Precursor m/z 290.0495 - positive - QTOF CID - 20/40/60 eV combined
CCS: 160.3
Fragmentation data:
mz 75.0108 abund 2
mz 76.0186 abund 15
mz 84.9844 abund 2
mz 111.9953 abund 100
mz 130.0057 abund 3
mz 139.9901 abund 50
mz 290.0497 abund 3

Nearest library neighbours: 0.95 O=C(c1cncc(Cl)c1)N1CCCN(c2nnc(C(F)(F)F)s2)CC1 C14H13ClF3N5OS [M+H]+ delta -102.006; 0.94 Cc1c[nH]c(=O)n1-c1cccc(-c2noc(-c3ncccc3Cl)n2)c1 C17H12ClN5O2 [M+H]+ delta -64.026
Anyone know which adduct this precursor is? [M+H]+
Candidate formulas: C6H11Cl2F2N7 (+0.4 ppm), C14H9ClFN3O (+1.4 ppm), C6H7F4N5O4 (-4.1 ppm); 47 CHNOPSFCl formulas within 10 ppm
Candidate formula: C14H9ClFN3O
Parent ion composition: C14H10ClFN3O+
Enter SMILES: CN(C(=O)c1ccc(Cl)cn1)c1ccc(F)cc1C#N
What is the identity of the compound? 5-chloro-N-(2-cyano-4-fluorophenyl)-N-methylpyridine-2-carboxamide
